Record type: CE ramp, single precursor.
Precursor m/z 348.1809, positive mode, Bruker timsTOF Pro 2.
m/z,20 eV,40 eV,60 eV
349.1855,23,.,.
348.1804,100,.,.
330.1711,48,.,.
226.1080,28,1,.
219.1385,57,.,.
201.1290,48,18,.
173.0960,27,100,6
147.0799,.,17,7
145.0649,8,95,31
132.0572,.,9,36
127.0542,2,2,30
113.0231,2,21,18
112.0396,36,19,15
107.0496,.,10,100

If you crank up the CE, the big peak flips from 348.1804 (C19H26NO5+) to 107.0496 (C7H7O+).
ADDUCT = [M+H]+
FRAGMENTS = 330.1711 C19H24NO4+, 226.1080 C11H16NO4+, 219.1385 C14H19O2+, 201.1290 C14H17O+, 173.0960 C12H13O+, 147.0799 C10H11O+, 145.0649 C10H9O+, 132.0572 C9H8O+
FORMULA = C19H25NO5
SMILES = C(=O)(O)C1CC1C(=O)NCC1(c2ccc(OCC)cc2)CCOCC1
